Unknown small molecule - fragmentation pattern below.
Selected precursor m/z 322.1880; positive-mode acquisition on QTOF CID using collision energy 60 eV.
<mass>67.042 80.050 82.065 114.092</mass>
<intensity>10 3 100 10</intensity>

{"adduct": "[M+H]+", "precursor_ion": "C15H24N5O3+", "formula": "C15H23N5O3", "rdbe": "7", "groups": "amide, lactam, methoxy, tertiary amine, piperazine, pyrrolidine, pyrazole", "smiles": "COC1CC(C(=O)N2CCN(c3cnn(C)c3)C(=O)C2)N(C)C1", "name": "4-[(2S,4S)-4-methoxy-1-methylpyrrolidine-2-carbonyl]-1-(1-methyl-1H-pyrazol-4-yl)piperazin-2-one"}
